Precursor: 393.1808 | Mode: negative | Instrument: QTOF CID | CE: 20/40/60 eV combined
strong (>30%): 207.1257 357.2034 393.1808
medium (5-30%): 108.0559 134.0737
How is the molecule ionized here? [M+Cl]-. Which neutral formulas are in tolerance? C18H26N6O2 (-0.9 ppm), C10H28ClFN10O (-1.7 ppm), C19H35O2PS (+5.2 ppm), C18H28F6 (+5.2 ppm), C11H31N6O5P (+5.7 ppm); 40 CHNOPSFCl formulas within 10 ppm. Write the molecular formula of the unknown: C18H26N6O2. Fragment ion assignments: 357.2034 C18H25N6O2-; 207.1257 C10H15N4O-; 108.0559 C5H6N3-. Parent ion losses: ClH (hydrogen chloride) to 357.2034. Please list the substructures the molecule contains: amide, pyrazole, pyrimidine. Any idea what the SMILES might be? Cc1nccc(NC2COCCC2NC(=O)Cc2c(C)nn(C)c2C)n1.
